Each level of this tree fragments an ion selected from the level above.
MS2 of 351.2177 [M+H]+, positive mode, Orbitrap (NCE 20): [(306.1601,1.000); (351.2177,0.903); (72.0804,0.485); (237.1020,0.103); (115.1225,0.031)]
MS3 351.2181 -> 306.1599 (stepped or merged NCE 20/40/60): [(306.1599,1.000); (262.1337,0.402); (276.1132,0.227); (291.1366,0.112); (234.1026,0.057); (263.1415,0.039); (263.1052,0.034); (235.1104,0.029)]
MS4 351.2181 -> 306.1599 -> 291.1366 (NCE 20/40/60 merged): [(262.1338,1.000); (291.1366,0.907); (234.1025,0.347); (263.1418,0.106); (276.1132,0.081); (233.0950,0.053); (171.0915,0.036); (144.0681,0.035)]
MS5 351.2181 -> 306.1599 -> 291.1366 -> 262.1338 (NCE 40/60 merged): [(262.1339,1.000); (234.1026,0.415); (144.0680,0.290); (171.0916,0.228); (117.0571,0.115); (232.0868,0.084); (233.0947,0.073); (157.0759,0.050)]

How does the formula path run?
C21H27N4O+ -(C2H7N)-> C19H20N3O+ -(CH3)-> C18H17N3O+ -(CHO)-> C17H16N3+
FORMULA	C21H26N4O
SMILES	CCN(CCN(C)C)c1nc(-c2ccc(OC)cc2)nc2ccccc12
NAME	N-[2-(DIMETHYLAMINO)ETHYL]-N-ETHYL-2-(4-METHOXYPHENYL)QUINAZOLIN-4-AMINE
